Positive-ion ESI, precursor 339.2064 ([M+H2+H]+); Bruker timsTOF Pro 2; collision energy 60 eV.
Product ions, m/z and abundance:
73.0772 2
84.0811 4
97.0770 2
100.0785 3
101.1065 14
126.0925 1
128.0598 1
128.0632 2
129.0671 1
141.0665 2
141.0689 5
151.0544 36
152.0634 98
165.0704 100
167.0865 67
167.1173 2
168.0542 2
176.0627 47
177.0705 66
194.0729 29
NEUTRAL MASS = 336.1838
PRECURSOR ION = C21H27N2O2+
FRAGMENTS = 194.0729 C14H10O+; 177.0705 C14H9+; 176.0627 C14H8+; 167.0865 C13H11+; 165.0704 C13H9+; 152.0634 C12H8+; 151.0544 C12H7+; 101.1065 C5H13N2+
FORMULA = C21H24N2O2
RDBE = 11
GROUPS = amide, benzene ring
SMILES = CC(=O)N1CCCN(C(=O)C2CC2c2ccc3ccccc3c2)CC1
NAME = 1-{4-[2-(naphthalen-2-yl)cyclopropanecarbonyl]-1,4-diazepan-1-yl}ethan-1-one
